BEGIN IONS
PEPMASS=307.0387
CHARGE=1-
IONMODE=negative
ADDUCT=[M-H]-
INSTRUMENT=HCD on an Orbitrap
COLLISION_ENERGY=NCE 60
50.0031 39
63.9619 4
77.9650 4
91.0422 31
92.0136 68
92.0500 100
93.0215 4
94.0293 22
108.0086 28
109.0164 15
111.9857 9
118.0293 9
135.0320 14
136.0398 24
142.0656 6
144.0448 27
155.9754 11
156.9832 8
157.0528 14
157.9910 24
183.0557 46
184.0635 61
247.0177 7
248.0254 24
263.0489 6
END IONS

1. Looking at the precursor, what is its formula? C13H11N2O5S-
2. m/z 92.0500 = C6H6N-
3. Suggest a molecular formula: C13H12N2O5S
4. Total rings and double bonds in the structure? 9
5. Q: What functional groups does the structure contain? carboxylic acid, methoxy, aniline nitrogen, sulfonamide, benzene ring, pyridine
6. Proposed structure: COc1ccc(S(=O)(=O)Nc2ccc(C(=O)O)cc2)cn1
